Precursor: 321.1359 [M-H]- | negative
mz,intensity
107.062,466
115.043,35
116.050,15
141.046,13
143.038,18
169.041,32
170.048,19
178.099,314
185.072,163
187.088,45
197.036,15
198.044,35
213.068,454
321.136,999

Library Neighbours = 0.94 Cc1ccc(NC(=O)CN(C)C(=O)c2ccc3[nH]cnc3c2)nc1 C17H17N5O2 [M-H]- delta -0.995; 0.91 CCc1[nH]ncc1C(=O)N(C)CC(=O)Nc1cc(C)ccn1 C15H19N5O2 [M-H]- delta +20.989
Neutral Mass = 322.1430
Formula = C18H18N4O2
Precursor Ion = C18H17N4O2-
Fragments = 213.068 C12H9N2O2-; 198.044 C11H6N2O2-; 187.088 C11H11N2O-; 185.072 C11H9N2O-; 178.099 C9H12N3O-; 169.041 C10H5N2O-; 115.043 C8H5N-; 107.062 C6H7N2-
Smiles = N(C)(CC(=O)Nc1cccc(C)n1)C(=O)c1ccc2cc[nH]c2c1
Instrument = Bruker timsTOF Pro 2
Collision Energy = stepped 20/40/60 eV
Ccs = 176.2
